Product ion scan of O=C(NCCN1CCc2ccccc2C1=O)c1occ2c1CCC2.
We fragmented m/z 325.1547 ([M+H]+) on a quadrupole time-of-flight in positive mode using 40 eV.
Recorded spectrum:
strong: 174.0920 [C11H12NO+]
medium: 135.0444 [C8H7O2+] 178.0866 [C10H12NO2+] 130.0655 [C9H8N+] 146.0603 [C9H8NO+]
weak: 131.0495 [C9H7O+] 173.1077 [C11H13N2+] 128.0498 [C9H6N+] 105.0703 [C8H9+] 133.0652 [C9H9O+] 129.0702 [C10H9+]
Collision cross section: 179.8
